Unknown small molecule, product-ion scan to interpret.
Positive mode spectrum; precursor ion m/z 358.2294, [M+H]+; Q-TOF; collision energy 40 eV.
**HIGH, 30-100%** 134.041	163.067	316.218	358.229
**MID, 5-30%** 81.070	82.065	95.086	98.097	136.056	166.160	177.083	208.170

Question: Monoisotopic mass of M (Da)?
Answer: 357.2216
Question: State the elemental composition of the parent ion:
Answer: C21H29FN3O+
Question: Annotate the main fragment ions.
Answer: 316.218 C19H27FN3+; 163.067 C9H8FN2+; 134.041 C8H5FN+; 98.097 C6H12N+; 82.065 C5H8N+
Question: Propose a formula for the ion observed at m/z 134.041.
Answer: C8H5FN+
Question: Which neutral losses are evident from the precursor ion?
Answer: C2H2O (ketene) to 316.218
Question: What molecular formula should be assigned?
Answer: C21H28FN3O
Question: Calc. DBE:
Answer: 9
Question: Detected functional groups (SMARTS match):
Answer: amide; tertiary amine; nitrile; benzene ring; piperidine; aryl fluoride
Question: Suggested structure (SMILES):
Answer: CC(=O)N1CCCCCC1C1CCN(Cc2cc(F)ccc2C#N)CC1
